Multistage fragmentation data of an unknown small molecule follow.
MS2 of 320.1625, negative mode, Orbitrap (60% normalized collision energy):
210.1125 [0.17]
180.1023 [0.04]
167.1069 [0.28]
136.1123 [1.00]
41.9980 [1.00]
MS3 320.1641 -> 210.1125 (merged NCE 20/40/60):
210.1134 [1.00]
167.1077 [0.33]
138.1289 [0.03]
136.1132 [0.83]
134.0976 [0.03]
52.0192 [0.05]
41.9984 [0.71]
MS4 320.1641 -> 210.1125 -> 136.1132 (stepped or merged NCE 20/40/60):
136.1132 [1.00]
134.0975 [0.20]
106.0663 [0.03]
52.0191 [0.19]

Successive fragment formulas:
C15H27ClNO4- -(C4H11ClO)-> C11H16NO3- -(C2H2O3)-> C9H14N-
1. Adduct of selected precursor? [M+Cl]-
2. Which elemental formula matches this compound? C15H27NO4
3. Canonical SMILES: CC(C)(C)OC(=O)NC(CCC1CCCCC1)C(=O)O
